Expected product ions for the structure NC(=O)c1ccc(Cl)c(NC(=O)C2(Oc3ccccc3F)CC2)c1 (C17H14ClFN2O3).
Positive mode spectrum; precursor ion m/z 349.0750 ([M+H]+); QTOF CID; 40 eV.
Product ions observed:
103.0548 999
109.0452 394
123.0608 366
130.0655 642
131.0733 829
179.9854 497
185.0473 370
296.0725 332
Ion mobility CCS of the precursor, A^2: 186.2
